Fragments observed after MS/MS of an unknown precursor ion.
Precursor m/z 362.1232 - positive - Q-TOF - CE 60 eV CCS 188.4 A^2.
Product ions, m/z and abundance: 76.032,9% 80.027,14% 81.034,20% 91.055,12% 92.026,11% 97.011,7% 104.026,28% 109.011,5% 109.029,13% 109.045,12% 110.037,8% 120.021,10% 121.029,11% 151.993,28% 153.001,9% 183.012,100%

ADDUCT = [M+H]+
FORMULA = C19H20FNO3S
GROUPS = amide; benzene ring; aryl fluoride
SMILES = CS(=O)(=O)c1ccccc1C(=O)NC1CCC(c2cccc(F)c2)C1
